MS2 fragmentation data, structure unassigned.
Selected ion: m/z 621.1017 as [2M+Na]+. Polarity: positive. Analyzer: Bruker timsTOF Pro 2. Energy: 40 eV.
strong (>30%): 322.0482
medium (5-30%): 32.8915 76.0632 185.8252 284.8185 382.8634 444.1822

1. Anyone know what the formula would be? C14H10ClN5O
2. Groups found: amide; benzene ring; pyridine; aryl chloride
3. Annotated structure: Nc1nccnc1C(=O)Nc1ccc2c(Cl)cccc2n1
